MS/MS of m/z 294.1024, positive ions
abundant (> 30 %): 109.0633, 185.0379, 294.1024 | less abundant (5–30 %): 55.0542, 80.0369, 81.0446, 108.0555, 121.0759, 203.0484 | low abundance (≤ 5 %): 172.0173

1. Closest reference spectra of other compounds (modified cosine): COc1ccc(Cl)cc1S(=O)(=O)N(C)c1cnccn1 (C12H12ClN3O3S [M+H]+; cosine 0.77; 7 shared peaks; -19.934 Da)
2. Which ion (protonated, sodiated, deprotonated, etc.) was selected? [M+H]+
3. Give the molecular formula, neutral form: C12H15N5O2S
4. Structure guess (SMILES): CN(c1cnccn1)S(=O)(=O)c1cnn(C2CCC2)c1
5. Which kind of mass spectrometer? Orbitrap ID-X
6. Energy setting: NCE 30
